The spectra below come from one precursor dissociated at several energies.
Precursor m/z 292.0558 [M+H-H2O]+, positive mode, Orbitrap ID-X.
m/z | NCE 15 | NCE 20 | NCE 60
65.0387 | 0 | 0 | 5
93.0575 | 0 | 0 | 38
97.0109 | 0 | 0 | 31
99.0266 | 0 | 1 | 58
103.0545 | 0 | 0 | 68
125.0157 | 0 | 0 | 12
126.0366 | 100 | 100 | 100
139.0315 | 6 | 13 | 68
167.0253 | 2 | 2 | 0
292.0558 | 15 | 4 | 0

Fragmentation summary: 139.0315 C8H8Cl+; 126.0366 C6H8NS+; 125.0157 C7H6Cl+; 103.0545 C8H7+; 99.0266 C5H7S+; 97.0109 C5H5S+. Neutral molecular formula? C15H16ClNO2S. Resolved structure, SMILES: C(O)(CNC(=O)CCc1cccc(Cl)c1)c1cccs1.
